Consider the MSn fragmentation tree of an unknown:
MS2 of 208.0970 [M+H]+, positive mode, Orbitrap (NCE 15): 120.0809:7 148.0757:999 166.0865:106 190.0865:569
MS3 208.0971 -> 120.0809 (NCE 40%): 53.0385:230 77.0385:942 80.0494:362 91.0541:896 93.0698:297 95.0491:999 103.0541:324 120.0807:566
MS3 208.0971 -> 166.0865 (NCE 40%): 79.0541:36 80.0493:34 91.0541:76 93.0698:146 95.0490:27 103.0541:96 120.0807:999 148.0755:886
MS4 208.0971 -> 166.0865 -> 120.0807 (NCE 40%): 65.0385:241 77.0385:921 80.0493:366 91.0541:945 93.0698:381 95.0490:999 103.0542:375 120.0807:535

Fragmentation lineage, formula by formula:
C11H14NO3+ -(C3H4O3)-> C8H10N+
C11H14NO3+ -(C2H2O)-> C9H12NO2+ -(CH2O2)-> C8H10N+
What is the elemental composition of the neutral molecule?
C11H13NO3
Translate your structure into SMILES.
CC(=O)Nc1c(C)cc(C)cc1C(=O)O
